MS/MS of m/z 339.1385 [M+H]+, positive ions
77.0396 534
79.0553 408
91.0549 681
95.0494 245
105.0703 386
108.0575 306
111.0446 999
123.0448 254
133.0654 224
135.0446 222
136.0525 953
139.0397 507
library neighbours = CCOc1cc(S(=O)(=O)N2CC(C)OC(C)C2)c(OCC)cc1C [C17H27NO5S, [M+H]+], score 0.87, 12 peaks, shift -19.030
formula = C16H22N2O4S
fragments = 133.0654 C9H9O+; 105.0703 C8H9+; 77.0396 C6H5+
smiles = CCOc1cc(S(=O)(=O)n2nc(C)cc2C)c(OCC)cc1C
instrument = Bruker timsTOF Pro 2
collision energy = 60 eV
ccs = 175.7
